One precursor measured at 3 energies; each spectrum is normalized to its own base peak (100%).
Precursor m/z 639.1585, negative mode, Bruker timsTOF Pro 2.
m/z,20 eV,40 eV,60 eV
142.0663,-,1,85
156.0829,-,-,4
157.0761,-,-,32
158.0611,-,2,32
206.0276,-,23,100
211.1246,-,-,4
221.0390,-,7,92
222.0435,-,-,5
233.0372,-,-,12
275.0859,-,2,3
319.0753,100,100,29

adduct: [2M-H]-
fragments: 221.0390 C10H9N2O2S-; 142.0663 C10H8N-
formula: C15H16N2O4S
smiles: Cc1cnc2c(S(=O)(=O)NC3CC(C(=O)O)C3)cccc2c1
